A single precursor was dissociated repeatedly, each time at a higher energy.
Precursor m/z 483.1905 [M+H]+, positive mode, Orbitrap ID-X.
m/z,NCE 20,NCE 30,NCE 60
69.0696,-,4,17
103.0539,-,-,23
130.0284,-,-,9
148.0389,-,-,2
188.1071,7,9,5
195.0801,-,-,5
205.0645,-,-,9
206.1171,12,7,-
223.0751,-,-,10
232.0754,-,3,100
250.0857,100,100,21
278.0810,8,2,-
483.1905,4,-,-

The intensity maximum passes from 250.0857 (C16H12NO2+) at low energy to 232.0754 (C16H10NO+) at high energy.
Q: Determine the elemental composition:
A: C29H26N2O5
Q: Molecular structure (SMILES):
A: CC1(C)CN(c2ccccc2)C(=O)C1OC(=O)C(Cc1ccccc1)N1C(=O)c2ccccc2C1=O
